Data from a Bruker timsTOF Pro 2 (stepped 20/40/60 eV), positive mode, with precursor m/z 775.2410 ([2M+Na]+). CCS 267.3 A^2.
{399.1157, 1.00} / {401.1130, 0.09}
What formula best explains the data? C19H21FN2O3S. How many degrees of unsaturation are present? 10.
